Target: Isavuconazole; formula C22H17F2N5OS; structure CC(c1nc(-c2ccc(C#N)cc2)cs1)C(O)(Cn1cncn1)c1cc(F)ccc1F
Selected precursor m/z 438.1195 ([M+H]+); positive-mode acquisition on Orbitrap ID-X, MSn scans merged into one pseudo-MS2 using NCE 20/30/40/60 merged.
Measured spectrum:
57.013 9
70.040 6
81.013 4
82.040 7
83.048 3
89.038 4
101.020 10
107.029 8
116.049 14
127.035 96
154.046 7
155.030 8
159.014 4
160.021 8
200.040 9
213.048 8
214.056 4
215.064 37
224.063 100
369.086 7
